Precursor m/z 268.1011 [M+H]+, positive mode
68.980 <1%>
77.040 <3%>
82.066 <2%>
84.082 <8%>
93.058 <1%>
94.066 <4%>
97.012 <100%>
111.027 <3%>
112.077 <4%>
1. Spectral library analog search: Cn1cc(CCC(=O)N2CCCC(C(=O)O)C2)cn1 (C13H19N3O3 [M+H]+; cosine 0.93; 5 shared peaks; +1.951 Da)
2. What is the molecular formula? C13H17NO3S
3. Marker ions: 84.082 = tetrahydropyridinium (piperidine type)
4. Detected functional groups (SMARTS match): carboxylic acid, amide, piperidine, thiophene
5. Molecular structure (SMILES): C(Cc1cccs1)C(=O)N1CCC(C(=O)O)CC1
6. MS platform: Bruker timsTOF Pro 2
7. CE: 60 eV
8. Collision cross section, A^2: 159.0
